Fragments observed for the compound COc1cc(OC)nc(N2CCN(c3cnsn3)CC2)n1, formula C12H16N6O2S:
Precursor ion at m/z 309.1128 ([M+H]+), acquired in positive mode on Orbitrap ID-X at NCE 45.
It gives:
<moz>83.060 125.071 126.055 128.028 139.050 139.074 154.043 166.061 167.069 182.092 208.108 309.113</moz>
<y>7 2 2 24 6 7 2 2 21 100 4 17</y>
